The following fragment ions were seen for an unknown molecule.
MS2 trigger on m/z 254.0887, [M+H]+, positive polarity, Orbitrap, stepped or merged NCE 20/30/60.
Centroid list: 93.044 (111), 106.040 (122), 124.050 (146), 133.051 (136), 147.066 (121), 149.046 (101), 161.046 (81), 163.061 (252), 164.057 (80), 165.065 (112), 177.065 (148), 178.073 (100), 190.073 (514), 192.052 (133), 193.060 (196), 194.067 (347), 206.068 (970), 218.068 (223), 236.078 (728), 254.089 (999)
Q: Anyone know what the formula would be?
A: C9H11N5O4
Q: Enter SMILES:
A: Nc1nc(=O)c2nc(C(O)C(O)CO)cnc2[nH]1
Q: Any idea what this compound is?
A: neopterin
